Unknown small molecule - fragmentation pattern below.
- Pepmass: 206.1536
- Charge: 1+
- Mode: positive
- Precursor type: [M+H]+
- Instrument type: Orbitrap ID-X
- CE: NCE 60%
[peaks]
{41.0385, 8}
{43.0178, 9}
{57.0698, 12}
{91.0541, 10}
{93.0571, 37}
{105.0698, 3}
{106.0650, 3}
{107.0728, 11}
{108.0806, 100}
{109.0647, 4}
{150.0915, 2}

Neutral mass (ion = [M+H]+): 206.1536 - 1.0073 = 205.1463 Da.
Of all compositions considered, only C13H19NO agrees within 5 ppm (error -1.7 ppm, RDBE 5).
Fragment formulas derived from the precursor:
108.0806 C7H10N+, loss of C6H10O
107.0728 C7H9N+, loss of C6H11O
106.0650 C7H8N+, loss of C6H12O
91.0541 C7H7+, loss of C6H13NO; benzyl/tropylium
57.0698 C4H9+, loss of C9H11NO; butyl cation
43.0178 C2H3O+, loss of C11H17N
41.0385 C3H5+, loss of C10H15NO
Structure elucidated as CCCCc1ccc(NC(C)=O)c(C)c1; its formula is C13H19NO.
What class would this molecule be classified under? Benzenoids > Benzene and substituted derivatives > Anilides
